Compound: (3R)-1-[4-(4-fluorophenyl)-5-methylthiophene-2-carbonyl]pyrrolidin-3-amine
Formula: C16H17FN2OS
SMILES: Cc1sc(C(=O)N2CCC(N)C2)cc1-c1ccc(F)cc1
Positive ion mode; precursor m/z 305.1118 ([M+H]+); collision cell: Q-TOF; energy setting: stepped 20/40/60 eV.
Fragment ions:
strong (>30%): 219.0288
medium (5-30%): 146.0532 147.0610 305.1128
weak (<5%): 127.0546 133.0452 191.0331
